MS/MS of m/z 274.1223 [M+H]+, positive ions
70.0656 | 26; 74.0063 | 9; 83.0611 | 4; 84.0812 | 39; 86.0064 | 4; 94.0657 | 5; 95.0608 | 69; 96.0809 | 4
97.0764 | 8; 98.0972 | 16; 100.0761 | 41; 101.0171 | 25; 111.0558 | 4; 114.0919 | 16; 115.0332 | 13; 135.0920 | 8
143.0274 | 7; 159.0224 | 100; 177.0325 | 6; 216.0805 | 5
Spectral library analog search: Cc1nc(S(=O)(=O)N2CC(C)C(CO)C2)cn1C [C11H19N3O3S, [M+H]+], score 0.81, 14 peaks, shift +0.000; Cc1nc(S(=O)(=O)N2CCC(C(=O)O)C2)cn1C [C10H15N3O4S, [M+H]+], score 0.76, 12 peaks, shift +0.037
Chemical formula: C11H19N3O3S
Which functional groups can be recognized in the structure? sulfonamide; morpholine; imidazole
Identify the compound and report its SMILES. Cc1nc(S(=O)(=O)N2CC(C)OCC2C)cn1C
Which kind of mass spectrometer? Bruker timsTOF Pro 2
Collision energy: 40 eV
Collision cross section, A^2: 159.6
